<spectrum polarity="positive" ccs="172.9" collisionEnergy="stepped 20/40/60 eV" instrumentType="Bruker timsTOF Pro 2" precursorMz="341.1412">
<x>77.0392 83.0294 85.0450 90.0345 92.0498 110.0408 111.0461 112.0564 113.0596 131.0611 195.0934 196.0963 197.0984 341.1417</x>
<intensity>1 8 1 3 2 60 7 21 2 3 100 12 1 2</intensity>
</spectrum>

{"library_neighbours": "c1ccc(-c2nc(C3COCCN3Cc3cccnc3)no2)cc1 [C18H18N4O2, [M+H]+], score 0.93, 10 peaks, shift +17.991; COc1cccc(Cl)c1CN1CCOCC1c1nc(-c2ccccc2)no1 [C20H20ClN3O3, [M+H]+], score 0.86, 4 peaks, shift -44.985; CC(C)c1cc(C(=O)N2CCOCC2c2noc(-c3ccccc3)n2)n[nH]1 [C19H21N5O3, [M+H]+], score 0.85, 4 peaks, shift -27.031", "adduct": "[M+H]+", "neutral_mass": "340.1336", "formula": "C18H17FN4O2", "precursor_ion": "C18H18FN4O2+", "fragments": "195.0934 C10H12FN2O+; 112.0564 C6H7FN+; 110.0408 C6H5FN+", "smiles": "Fc1cncc(CN2CCOCC2c2nc(-c3ccccc3)no2)c1"}
